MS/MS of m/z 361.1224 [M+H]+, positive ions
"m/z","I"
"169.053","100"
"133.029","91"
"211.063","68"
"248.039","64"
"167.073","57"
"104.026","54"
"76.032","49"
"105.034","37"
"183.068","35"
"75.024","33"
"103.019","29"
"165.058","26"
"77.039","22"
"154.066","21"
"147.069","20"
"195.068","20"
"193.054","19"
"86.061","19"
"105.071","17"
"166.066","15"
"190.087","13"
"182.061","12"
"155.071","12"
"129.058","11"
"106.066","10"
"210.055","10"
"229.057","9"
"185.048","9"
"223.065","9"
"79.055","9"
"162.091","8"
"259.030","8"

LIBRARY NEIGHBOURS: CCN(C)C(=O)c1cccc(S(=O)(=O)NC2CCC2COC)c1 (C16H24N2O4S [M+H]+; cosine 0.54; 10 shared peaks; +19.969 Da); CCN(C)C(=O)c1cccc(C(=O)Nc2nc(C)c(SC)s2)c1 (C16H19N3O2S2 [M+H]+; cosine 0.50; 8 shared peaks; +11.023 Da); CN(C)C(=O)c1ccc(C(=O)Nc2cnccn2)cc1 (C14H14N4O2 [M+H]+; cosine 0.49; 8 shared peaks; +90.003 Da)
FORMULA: C18H20N2O4S
DIAGNOSTIC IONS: 105.034 = benzoyl; 77.039 = phenyl
SMILES: CCN(C)C(=O)c1cccc(C(=O)Nc2ccc(S(C)(=O)=O)cc2)c1
INSTRUMENT: Bruker timsTOF Pro 2
COLLISION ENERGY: 60 eV
CCS: 179.0
